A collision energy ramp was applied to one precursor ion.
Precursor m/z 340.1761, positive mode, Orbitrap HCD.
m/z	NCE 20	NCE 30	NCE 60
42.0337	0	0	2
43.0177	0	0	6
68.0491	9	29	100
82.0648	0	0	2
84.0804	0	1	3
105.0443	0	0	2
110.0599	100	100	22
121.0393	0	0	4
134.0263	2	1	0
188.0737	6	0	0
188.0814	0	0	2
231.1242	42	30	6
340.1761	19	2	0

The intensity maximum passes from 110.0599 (C6H8NO+) at low energy to 68.0491 (C4H6N+) at high energy.
1. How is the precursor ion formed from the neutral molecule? [M+H]+
2. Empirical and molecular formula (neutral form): C18H21N5O2
3. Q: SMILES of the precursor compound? o1nc(C)c(CN2CCCC(c3nc(-c4ccncc4)no3)C2)c1C
